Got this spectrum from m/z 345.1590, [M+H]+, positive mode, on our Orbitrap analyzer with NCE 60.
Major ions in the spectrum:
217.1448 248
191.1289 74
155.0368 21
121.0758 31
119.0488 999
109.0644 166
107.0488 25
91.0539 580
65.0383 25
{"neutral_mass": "344.1525", "precursor_ion": "C22H21N2O2+", "fragments": "121.0758 C7H9N2+; 119.0488 C8H7O+; 91.0539 C7H7+", "formula": "C22H20N2O2", "rdbe": "14", "groups": "amide, benzene ring", "smiles": "Cc1ccccc1C(=O)Nc1ccccc1NC(=O)c1ccccc1C", "name": "2-methyl-N-{2-[(2-methylbenzoyl)amino]phenyl}benzamide"}
